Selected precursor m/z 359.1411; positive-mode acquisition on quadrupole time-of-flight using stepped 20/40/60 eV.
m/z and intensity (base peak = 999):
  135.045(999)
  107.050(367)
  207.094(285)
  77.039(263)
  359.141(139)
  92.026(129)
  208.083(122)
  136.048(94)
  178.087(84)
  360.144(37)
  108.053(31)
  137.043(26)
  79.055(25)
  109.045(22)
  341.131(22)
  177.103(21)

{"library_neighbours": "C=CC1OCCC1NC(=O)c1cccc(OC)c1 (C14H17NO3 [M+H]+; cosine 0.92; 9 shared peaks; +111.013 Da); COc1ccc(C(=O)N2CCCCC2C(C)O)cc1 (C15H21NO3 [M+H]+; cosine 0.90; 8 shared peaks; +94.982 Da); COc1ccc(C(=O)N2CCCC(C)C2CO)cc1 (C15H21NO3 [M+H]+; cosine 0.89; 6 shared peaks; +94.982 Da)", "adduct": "[M+H]+", "candidate_formulas": "C16H26ClF3OS (-1.9 ppm), C19H19FN2O4 (+2.6 ppm), C15H25ClF2O5 (-5.7 ppm), C14H25F3N2OS2 (-6.2 ppm); 91 CHNOPSFCl formulas within 10 ppm", "formula": "C19H19FN2O4", "diagnostic_ions": "135.045 = methylenedioxybenzyl or methoxybenzoyl; 109.045 = fluorobenzyl; 77.039 = phenyl", "rdbe": "11", "smiles": "COc1cccc(C(=O)NCCNC(=O)C2Cc3cc(F)ccc3O2)c1"}
